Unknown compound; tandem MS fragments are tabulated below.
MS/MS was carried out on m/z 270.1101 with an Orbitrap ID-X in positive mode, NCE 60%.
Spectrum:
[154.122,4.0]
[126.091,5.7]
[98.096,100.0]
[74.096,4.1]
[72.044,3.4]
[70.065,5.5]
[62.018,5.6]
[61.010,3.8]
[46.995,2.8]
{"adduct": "[M+Na]+", "formula": "C14H17NO3", "rdbe": "7", "groups": "carboxylic acid, amide, benzene ring, piperidine", "smiles": "CC1(C(=O)O)CCCCN1C(=O)c1ccccc1"}
